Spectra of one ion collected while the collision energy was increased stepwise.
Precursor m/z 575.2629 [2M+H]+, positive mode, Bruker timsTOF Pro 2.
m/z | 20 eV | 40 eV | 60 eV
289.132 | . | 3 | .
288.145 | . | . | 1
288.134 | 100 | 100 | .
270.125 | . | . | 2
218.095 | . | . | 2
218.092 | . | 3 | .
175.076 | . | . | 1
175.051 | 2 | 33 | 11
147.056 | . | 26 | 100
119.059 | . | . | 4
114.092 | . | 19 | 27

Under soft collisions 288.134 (C15H18N3O3+) leads; under hard collisions 147.056 (C8H7N2O+) leads.
{"fragments": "288.134 C15H18N3O3+, 175.051 C9H7N2O2+, 147.056 C8H7N2O+, 114.092 C6H12NO+", "formula": "C15H17N3O3", "smiles": "O=C(Cn1c(=O)[nH]c2ccccc21)N1CCOCC12CC2"}
